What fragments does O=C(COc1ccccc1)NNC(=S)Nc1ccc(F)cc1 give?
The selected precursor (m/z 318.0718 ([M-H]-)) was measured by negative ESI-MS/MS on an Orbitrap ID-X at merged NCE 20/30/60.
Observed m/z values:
x: [41.9980, 93.0340, 120.0448, 135.0357, 153.0461, 165.0661, 284.0831, 318.0708]
rel_int: [8, 100, 6, 11, 4, 26, 7, 7]
ann: ["CNO-", "C6H5O-", "C7H6NO-", null, null, "C8H9N2O2-", null, "C15H13FN3O2S-"]
